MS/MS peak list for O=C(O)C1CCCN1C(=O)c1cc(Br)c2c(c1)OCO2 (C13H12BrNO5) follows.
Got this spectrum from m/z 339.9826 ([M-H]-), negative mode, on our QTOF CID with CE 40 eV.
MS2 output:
major (>30%) at m/z 78.9190 [Br-]	186.0559 [C11H8NO2-]	237.9525 [C9H5BrNO2-].
moderate (5-30%) at m/z 265.9826 [C11H9BrNO2-]	157.0542 [C10H7NO-]	209.9338 [C8H3BrO2-]	237.9450.
minor (<5%) at m/z 168.9280	196.9266 [C7H2BrO2-]	158.0385.
